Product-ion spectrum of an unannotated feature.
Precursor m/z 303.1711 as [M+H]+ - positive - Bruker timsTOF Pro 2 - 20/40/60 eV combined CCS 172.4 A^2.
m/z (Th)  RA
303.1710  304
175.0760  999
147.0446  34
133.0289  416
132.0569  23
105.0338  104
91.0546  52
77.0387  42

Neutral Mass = 302.1630
Precursor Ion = C17H23N2O3+
Fragments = 175.0760 C11H11O2+, 133.0289 C8H5O2+, 105.0338 C7H5O+
Diagnostic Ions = 105.0338 = benzoyl; 77.0387 = phenyl
Formula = C17H22N2O3
Rdbe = 8
Groups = amide; benzene ring; pyrrolidine
Name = 2-[1-(3,3-dimethyl-2,3-dihydro-1-benzofuran-7-carbonyl)pyrrolidin-3-yl]acetamide
Smiles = CC1(C)COc2c(C(=O)N3CCC(CC(N)=O)C3)cccc21
